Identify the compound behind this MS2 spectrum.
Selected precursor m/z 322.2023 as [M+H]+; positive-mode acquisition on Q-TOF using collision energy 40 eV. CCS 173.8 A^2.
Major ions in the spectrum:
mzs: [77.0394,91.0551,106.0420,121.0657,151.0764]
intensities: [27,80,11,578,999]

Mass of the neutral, [M+H]+ basis: 322.2023 - 1.0073 = 321.1950 Da
My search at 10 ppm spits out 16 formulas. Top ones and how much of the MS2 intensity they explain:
C15H28FNO5 -0.4 ppm, 100%
C18H27NO4 +3.2 ppm, 100%
C11H24FN7O3 +8.0 ppm, 100%
Parsimony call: C18H27NO4 (+3.2 ppm, RDBE 6) beats C15H28FNO5, which covers the fragments equally but needs more heteroatom kinds.
Top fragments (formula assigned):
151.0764 C9H11O2+, loss of C9H17NO2
121.0657 C8H9O+, loss of C10H19NO3; methoxybenzyl
91.0551 C7H7+, loss of C11H21NO4; benzyl/tropylium
Observed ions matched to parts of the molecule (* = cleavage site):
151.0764 *Cc1ccc(OC)cc1OC
Match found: C18H27NO4 / c1cc(OC)cc(OC)c1CN(CC)C(=O)C1CCCOC1C
